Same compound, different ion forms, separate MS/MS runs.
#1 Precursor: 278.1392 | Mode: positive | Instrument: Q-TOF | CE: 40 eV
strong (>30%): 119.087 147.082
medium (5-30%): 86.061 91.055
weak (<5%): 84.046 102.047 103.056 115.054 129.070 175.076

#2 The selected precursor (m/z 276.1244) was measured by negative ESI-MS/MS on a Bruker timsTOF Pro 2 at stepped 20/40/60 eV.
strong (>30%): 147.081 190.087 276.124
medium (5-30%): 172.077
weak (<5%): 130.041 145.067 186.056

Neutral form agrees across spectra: 277.1319 from 278.1392 as [M+H]+, 277.1317 from 276.1244 as [M-H]-.
Neutral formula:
C15H19NO4
Annotate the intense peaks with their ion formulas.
from the [M+H]+ precursor, 147.082 C10H11O+, 129.070 C10H9+, 119.087 C9H11+, 91.055 C7H7+, 86.061 C4H8NO+
Report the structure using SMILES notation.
Cc1cc2c(cc1C)OC(C(=O)NCC(C)C(=O)O)C2
